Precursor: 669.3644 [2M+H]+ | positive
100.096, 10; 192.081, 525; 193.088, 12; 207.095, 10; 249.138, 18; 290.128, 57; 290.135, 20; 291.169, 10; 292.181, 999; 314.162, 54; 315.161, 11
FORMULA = C20H22N4O
SMILES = N#Cc1ccccc1-c1ccc(CN2CCCN(C(N)=O)CC2)cc1
NAME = 4-({2'-cyano-[1,1'-biphenyl]-4-yl}methyl)-1,4-diazepane-1-carboxamide
INSTRUMENT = Bruker timsTOF Pro 2
COLLISION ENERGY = 60 eV
CCS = 257.3
